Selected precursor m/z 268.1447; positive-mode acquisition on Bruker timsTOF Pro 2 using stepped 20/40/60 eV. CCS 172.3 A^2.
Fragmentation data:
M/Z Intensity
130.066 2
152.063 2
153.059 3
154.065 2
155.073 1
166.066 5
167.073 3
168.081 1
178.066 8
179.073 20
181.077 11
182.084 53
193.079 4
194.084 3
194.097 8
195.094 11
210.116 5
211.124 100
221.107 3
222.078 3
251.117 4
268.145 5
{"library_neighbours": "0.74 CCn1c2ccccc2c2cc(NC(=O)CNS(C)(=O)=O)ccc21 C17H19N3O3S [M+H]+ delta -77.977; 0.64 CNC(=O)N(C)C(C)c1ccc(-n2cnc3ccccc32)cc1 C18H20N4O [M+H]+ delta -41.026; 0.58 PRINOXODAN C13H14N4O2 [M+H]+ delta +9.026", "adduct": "[M+H]+", "formula": "C16H17N3O", "groups": "amide, primary amine, benzene ring, indole", "smiles": "C(=O)(CN)Nc1ccc2c(c1)c1ccccc1n2CC"}
